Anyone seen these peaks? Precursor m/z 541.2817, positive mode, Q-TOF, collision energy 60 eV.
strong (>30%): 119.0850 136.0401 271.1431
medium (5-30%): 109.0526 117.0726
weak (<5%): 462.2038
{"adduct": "[2M+H]+", "formula": "C16H18N2O2", "precursor_ion": "C32H37N4O4+", "smiles": "c1ccc(C)c(CCNC(=O)c2ccn(C)c(=O)c2)c1"}
